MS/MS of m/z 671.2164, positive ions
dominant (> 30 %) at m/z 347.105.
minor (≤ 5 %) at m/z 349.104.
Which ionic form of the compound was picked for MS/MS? [2M+Na]+
Calculate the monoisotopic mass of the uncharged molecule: 324.1144
Formula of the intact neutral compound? C15H20N2O4S
Which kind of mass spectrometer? Bruker timsTOF Pro 2
Which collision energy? stepped 20/40/60 eV
Collision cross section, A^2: 266.9
